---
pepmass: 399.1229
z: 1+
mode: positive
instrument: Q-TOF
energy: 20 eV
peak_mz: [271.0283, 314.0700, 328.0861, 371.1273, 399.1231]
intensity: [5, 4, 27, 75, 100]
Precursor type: [M+H]+. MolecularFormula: C20H19ClN4O3. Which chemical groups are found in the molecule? amide; lactam; benzene ring; furan; pyrazole; aryl chloride. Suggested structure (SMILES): CC1C(=O)NCCCN1C(=O)c1cc(-c2ccco2)n(-c2ccc(Cl)cc2)n1. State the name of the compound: 4-[1-(4-chlorophenyl)-5-(furan-2-yl)-1H-pyrazole-3-carbonyl]-3-methyl-1,4-diazepan-2-one.
